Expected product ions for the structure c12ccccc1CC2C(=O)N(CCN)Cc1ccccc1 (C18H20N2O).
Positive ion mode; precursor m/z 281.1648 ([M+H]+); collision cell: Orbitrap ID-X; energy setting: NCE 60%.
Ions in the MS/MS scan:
mz 65.0383, height 2 | mz 91.0539, height 100, assignment C7H7+
mz 95.0488, height 2 | mz 103.0539, height 93, assignment C8H7+
mz 105.0696, height 5, assignment C8H9+ | mz 115.0539, height 14, assignment C9H7+
mz 117.0695, height 5, assignment C9H9+ | mz 118.0648, height 5, assignment C8H8N+
mz 128.0618, height 4 | mz 129.0695, height 14
mz 130.0649, height 3, assignment C9H8N+ | mz 131.0488, height 9, assignment C9H7O+
mz 131.0726, height 4, assignment C9H9N+ | mz 144.0805, height 13, assignment C10H10N+
mz 146.0597, height 3, assignment C9H8NO+ | mz 146.0960, height 3, assignment C10H12N+
mz 156.0803, height 2, assignment C11H10N+ | mz 172.0755, height 2, assignment C11H10NO+
mz 174.0913, height 3, assignment C11H12NO+
